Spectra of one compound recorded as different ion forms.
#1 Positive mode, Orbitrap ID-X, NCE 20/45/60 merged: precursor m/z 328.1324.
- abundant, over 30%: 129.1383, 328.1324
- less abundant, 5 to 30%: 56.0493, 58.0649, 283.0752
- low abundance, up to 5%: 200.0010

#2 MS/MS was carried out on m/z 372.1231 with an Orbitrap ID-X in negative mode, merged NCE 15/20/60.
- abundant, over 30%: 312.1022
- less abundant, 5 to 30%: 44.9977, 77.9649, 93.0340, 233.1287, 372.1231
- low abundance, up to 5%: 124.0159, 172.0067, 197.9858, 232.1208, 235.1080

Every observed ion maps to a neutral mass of 327.1251 from 328.1324 as [M+H]+, 327.1249 from 372.1231 as [M+HCOO]-.
Formula: C14H21N3O4S
Fragments: from the [M+H]+ precursor, 283.0752 C12H15N2O4S+; 200.0010 C7H6NO4S+; 58.0649 C3H8N+; 56.0493 C3H6N+
Smiles: COc1ccc(S(N)(=O)=O)cc1C(=O)NC1CCN(C)CC1
Name: 5-(aminosulfonyl)-2-methoxy-N-(1-methyl-4-piperidinyl)benzamide
